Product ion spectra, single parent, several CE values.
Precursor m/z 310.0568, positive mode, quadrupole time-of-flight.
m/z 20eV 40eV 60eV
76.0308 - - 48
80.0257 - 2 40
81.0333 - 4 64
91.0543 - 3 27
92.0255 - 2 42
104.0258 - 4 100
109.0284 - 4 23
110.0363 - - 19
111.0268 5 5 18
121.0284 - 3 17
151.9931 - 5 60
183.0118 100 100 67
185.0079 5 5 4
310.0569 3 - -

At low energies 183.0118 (C8H7O3S+) dominates the spectrum; 104.0258 (C7H4O+) does so at high energies.
adduct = [M+H]+
fragments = 183.0118 C8H7O3S+; 151.9931 C7H4O2S+; 111.0268 C6H7S+; 104.0258 C7H4O+; 76.0308 C6H4+
formula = C14H15NO3S2
smiles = CS(=O)(=O)c1ccccc1C(=O)NCCc1cccs1
